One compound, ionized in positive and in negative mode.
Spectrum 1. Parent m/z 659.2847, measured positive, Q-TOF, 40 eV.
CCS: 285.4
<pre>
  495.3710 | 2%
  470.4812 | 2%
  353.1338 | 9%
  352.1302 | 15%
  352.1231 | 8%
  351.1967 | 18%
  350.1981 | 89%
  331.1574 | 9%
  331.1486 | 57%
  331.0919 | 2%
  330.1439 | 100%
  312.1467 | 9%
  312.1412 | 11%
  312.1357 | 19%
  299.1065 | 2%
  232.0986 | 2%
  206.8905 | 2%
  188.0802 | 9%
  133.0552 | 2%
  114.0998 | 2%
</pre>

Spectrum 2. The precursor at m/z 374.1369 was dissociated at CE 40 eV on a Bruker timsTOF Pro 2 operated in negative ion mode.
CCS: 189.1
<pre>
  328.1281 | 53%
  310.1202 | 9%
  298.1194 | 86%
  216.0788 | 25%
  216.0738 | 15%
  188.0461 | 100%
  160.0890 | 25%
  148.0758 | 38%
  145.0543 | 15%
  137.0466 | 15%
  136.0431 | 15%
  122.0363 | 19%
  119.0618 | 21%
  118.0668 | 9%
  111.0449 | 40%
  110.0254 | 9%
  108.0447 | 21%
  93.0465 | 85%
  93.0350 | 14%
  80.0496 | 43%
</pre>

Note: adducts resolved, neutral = 329.1387 from 659.2847 as [2M+H]+, 329.1387 from 374.1369 as [M+HCOO]-.
Question: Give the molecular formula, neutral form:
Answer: C17H19N3O4
Question: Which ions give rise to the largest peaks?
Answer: from the [M+HCOO]- precursor, 298.1194 C16H16N3O3-, 188.0461 C9H6N3O2-, 111.0449 C6H7O2-, 93.0465 C5H5N2-, 80.0496 C5H6N-
Question: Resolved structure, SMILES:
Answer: N(C(=O)c1oc(CO)cc1C)C1CCCN(c2cccnc2)C1=O
Question: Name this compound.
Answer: 5-(hydroxymethyl)-3-methyl-N-[2-oxo-1-(pyridin-3-yl)piperidin-3-yl]furan-2-carboxamide
